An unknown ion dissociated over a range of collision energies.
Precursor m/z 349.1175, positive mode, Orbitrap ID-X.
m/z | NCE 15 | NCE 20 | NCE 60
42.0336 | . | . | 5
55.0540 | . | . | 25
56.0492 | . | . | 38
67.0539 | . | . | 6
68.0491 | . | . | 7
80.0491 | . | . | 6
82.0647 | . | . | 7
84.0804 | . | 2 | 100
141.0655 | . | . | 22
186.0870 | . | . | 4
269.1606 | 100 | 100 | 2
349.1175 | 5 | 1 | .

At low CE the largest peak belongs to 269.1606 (C12H21N4O3+); by high CE, 84.0804 (C5H10N+) is largest.
Adduct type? [M+H]+
Annotated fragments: 269.1606 C12H21N4O3+; 141.0655 C6H9N2O2+; 84.0804 C5H10N+; 56.0492 C3H6N+; 55.0540 C4H7+
Elemental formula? C12H20N4O6S
Molecule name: Relebactam
Resolved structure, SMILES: C1(NC(=O)C2CCC3CN2C(=O)N3OS(=O)(=O)O)CCNCC1
